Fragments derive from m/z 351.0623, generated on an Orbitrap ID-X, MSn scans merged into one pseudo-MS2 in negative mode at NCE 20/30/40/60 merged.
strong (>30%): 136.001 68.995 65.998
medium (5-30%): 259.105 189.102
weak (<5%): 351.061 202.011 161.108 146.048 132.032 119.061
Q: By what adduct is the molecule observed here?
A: [M-H]-
Q: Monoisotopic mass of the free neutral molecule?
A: 352.0705
Q: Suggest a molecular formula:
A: C13H15F3N2O4S
Q: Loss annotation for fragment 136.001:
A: C9H13NO3S
Q: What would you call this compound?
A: N-(3-METHYLBUTYL)-5-[5-(TRIFLUOROMETHYL)-1,2-OXAZOL-3-YL]FURAN-2-SULFONAMIDE
Q: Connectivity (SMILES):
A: CC(C)CCNS(=O)(=O)c1ccc(-c2cc(C(F)(F)F)on2)o1
